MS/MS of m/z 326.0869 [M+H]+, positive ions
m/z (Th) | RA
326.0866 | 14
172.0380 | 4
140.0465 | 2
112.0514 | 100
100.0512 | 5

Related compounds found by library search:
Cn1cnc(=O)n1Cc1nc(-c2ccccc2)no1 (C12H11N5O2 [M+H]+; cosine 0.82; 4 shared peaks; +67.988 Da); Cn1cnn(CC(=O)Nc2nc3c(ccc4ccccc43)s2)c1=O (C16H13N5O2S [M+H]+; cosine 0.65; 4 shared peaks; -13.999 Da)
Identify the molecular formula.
C13H10F3N5O2
For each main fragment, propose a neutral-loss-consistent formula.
100.0512 C3H6N3O+
Elucidated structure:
Cn1cnn(Cc2nc(-c3cccc(C(F)(F)F)c3)no2)c1=O
Instrument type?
Bruker timsTOF Pro 2
Which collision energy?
20/40/60 eV combined
CCS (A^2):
168.8
